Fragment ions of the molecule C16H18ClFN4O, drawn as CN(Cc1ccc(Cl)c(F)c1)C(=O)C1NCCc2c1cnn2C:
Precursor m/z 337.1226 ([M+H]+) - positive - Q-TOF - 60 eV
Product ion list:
82.0650 / 2%
107.0298 / 4% C7H4F+
107.0611 / 2%
109.0770 / 47%
121.0636 / 3%
136.0879 / 100%
143.0064 / 13% C7H5ClF+
